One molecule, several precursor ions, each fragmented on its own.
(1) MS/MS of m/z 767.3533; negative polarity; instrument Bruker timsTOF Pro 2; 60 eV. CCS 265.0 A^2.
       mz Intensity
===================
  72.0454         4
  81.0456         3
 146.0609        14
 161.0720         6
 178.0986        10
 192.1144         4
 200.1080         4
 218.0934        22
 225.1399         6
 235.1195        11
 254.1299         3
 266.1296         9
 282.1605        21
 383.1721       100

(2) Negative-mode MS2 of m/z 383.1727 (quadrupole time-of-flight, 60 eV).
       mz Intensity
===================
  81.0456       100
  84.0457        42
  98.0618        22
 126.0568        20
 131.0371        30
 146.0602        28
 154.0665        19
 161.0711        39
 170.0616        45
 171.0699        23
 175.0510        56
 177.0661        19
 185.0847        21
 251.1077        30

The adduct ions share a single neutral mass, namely 384.1803 from 767.3533 as [2M-H]-, 384.1800 from 383.1727 as [M-H]-.
1. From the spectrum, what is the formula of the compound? C20H24N4O4
2. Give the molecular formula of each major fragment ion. from the [2M-H]- precursor, 383.1721 C20H23N4O4-; 282.1605 C17H20N3O-; 235.1195 C11H15N4O2-; 218.0934 C11H12N3O2-; 146.0609 C9H8NO-
3. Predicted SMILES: O=C(C1CCC(=O)N(C)C1c1cnn(C)c1)N(C)Cc1ccc(C(=O)O)cc1
